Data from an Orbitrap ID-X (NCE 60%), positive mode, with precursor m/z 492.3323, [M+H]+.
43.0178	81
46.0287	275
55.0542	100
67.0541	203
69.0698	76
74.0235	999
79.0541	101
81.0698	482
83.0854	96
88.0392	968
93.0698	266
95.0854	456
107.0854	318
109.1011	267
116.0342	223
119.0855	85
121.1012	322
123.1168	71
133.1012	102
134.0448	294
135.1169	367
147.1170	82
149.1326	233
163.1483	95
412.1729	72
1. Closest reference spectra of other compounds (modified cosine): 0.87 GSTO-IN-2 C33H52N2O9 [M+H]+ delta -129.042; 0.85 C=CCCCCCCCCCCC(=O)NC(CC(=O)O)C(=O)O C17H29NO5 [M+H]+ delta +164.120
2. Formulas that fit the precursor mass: C24H41F4N5O (+0.6 ppm), C28H45NO6 (+0.7 ppm), C21H42F5N5O2 (-1.7 ppm), C22H46N5O5P (+2.8 ppm); 29 CHNOPSFCl formulas within 5 ppm
3. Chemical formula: C28H45NO6
4. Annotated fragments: 135.1169 C10H15+; 134.0448 C4H8NO4+; 121.1012 C9H13+; 107.0854 C8H11+; 95.0854 C7H11+; 88.0392 C3H6NO2+; 81.0698 C6H9+; 74.0235 C2H4NO2+
5. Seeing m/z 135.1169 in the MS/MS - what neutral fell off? C18H31NO6
6. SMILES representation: C1CC2(C)C(CCC3C2CCC2(C)C(C(C)CCC(=O)O)CCC32)CC1OC(=O)C(N)CC(=O)O
7. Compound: alpha-2,3-sialyltransferase-IN-1
